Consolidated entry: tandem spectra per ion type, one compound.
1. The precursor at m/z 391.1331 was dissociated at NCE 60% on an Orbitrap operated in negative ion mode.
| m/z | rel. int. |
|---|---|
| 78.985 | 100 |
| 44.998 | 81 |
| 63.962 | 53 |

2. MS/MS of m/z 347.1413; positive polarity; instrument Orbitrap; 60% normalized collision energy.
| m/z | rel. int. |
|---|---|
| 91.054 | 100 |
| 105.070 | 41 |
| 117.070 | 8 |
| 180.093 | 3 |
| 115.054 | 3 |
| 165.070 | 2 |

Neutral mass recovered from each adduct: 346.1349 from 391.1331 as [M+HCOO]-; 346.1340 from 347.1413 as [M+H]+.
Formula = C18H22N2O3S
Fragments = from the [M+H]+ precursor, 105.070 C8H9+; 91.054 C7H7+
Smiles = c1cccc(CN(CC(=O)NCc2ccc(C)cc2)S(C)(=O)=O)c1
Name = 2-[benzyl(methylsulfonyl)amino]-N-(4-methylbenzyl)acetamide
